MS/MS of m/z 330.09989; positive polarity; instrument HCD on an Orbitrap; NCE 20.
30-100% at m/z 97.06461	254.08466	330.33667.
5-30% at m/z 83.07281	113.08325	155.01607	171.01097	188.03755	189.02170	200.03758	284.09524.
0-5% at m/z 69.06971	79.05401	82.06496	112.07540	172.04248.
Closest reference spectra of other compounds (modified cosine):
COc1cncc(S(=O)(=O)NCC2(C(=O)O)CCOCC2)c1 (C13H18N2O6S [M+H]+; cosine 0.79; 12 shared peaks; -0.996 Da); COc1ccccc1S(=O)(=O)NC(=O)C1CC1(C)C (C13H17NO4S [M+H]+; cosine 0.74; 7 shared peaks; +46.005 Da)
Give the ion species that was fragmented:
[M+H]+
Q: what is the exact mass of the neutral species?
329.0933
Molecular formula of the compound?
C14H19NO6S
Determine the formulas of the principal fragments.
254.08466 C12H16NO3S+, 200.03758 C8H10NO3S+, 97.06461 C6H9O+
Identify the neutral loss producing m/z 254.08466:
C2H4O3
